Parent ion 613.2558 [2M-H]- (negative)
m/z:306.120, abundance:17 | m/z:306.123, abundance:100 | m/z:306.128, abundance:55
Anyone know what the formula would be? C18H17N3O2. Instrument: Bruker timsTOF Pro 2. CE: 20 eV. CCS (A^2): 234.1.
